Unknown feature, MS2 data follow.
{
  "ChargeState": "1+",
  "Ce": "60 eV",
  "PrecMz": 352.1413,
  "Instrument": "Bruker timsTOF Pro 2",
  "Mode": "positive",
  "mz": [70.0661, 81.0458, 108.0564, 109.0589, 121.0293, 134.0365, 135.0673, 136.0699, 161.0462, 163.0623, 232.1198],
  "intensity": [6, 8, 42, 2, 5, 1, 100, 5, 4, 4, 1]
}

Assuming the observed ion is [M+H]+, M is 352.1413 - 1.0073 = 351.1340 Da.
At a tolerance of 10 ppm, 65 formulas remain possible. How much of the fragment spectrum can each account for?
C15H18FN5O4 -0.7 ppm, 100%
C16H22N3O4P -2.2 ppm, 100%
C18H17N5O3 +2.5 ppm, 100%
C17H22ClN3O3 -2.7 ppm, 100%
Fragment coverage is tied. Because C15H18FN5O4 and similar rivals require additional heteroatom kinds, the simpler C18H17N5O3 is chosen (+2.5 ppm; RDBE 13).
Observed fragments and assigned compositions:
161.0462 C7H5N4O+, loss of C11H13NO2
135.0673 C6H7N4+, loss of C12H11NO3
121.0293 C7H5O2+, loss of C11H13N5O
81.0458 C4H5N2+, loss of C14H13N3O3
70.0661 C4H8N+, loss of C14H10N4O3; pyrrolinium (proline/pyrrolidine immonium)
This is 1-(2-hydroxybenzoyl)-N-{[1,2,4]triazolo[4,3-a]pyridin-6-yl}pyrrolidine-2-carboxamide (C18H17N5O3): O=C(Nc1ccc2nncn2c1)C1CCCN1C(=O)c1ccccc1O
